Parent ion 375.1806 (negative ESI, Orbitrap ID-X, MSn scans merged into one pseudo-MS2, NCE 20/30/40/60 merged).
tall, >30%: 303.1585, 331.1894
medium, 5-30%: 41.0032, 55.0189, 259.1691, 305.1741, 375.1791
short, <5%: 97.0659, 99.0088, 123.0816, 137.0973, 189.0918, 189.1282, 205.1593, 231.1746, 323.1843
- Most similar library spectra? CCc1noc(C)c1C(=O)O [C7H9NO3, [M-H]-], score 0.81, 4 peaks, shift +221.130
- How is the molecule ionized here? [M-H]-
- Based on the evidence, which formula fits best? C21H28O6
- Name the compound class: Organoheterocyclic compounds / Naphthopyrans
- Structure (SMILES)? CC12CCC3C(C)(C)C(O)CCC3(C)C1Cc1c(oc(C(=O)O)cc1=O)O2
